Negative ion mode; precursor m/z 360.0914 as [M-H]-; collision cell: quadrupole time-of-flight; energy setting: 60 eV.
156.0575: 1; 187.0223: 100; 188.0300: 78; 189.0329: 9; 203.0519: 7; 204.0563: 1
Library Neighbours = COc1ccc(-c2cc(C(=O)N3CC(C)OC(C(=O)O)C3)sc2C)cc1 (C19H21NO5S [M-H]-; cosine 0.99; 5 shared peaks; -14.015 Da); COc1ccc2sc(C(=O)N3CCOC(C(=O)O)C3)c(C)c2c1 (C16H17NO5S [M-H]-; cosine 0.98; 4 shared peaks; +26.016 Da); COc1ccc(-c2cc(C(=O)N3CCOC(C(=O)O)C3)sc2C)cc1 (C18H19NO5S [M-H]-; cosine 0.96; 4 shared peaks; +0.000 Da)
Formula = C18H19NO5S
Rdbe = 10
Smiles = COc1ccc(-c2cc(C(=O)N3CCOCC3C(=O)O)sc2C)cc1
